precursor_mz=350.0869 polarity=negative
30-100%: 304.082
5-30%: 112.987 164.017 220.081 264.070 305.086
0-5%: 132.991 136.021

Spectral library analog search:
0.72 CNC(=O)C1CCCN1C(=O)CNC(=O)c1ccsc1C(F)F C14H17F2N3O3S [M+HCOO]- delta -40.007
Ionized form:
[M+HCOO]-
Possible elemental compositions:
C11H19F4NS2 (-2.6 ppm), C13H17F2NO3S (-3.4 ppm), C11H16F5NOS (+4.7 ppm), C7H15F3N5O3P (+7.3 ppm); 48 CHNOPSFCl formulas within 10 ppm
Assigned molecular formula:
C13H17F2NO3S
Give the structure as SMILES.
O=C(NCCC1(O)CCCOC1)c1ccsc1C(F)F
MS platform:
Bruker timsTOF Pro 2
CE:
stepped 20/40/60 eV
